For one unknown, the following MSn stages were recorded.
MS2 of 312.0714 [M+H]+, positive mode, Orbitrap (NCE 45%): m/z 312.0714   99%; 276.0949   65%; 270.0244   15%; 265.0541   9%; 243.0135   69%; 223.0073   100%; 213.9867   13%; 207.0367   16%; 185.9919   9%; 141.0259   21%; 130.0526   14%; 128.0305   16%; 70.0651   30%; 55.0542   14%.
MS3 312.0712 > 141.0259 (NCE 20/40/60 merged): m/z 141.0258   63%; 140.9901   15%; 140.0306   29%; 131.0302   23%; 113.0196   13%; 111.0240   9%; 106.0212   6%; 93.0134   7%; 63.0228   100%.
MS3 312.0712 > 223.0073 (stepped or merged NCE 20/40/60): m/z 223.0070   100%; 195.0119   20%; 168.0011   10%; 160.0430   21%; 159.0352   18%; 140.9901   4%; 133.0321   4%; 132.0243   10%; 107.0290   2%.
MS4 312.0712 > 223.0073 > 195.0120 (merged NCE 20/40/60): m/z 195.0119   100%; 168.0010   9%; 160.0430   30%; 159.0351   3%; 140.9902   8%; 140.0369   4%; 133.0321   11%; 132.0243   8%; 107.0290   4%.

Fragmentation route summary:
C14H13ClF2N3O+ -(C4H8FN)-> C10H5ClFN2O+ -(CO)-> C9H5ClFN2+
{"formula": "C14H12ClF2N3O", "smiles": "O=c1c(Cl)c(N2CCCC2)cnn1-c1ccc(F)cc1F"}
